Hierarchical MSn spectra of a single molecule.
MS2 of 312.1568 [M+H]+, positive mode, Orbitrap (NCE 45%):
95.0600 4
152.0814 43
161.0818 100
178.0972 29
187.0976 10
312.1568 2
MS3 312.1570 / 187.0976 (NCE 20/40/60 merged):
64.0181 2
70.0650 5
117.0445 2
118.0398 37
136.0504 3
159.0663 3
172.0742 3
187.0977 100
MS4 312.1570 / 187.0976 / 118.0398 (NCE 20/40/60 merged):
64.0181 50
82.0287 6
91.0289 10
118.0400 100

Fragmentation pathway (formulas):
C15H18N7O+, minus C5H7N3O gives C10H11N4+, minus C4H7N gives C6H4N3+
What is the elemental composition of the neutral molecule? C15H17N7O. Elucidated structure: COc1ccnc(N2CCN(c3ncnc4[nH]ccc34)CC2)n1.
